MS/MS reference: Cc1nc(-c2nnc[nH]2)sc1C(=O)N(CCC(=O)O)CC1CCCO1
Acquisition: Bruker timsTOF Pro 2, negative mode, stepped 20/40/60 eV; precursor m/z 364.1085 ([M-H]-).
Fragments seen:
dominant (>30%) at m/z 165.024 [C6H5N4S-]	93.021	364.109 [C15H18N5O4S-]	292.088 [C12H14N5O2S-].
intermediate (5-30%) at m/z 70.996.
CCS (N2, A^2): 182.8
